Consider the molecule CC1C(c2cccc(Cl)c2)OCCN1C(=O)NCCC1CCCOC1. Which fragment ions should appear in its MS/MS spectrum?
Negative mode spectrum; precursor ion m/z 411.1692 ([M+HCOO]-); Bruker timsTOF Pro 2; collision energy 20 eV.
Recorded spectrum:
    167.0268 / 26
    197.1302 / 51
    210.0682 / 662
    365.1615 / 1000
    366.1688 / 102
    411.1685 / 91
